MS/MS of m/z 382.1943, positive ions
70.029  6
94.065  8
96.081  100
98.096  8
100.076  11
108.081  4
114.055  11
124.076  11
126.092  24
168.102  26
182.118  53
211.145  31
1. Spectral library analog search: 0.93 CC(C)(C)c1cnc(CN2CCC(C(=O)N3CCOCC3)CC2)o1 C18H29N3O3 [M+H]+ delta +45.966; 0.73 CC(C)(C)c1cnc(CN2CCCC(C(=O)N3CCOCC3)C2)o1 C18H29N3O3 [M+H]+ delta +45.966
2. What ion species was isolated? [M+H]+
3. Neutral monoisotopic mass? 381.1864
4. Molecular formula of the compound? C19H25F2N3O3
5. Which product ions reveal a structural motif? 100.076 = methylene-morpholinium
6. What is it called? N-(3,4-difluorophenyl)-3-[3-(morpholine-4-carbonyl)piperidin-1-yl]propanamide
7. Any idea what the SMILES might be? c1cc(F)c(F)cc1NC(=O)CCN1CCCC(C(=O)N2CCOCC2)C1
8. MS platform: Bruker timsTOF Pro 2
9. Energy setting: 60 eV
10. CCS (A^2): 190.7
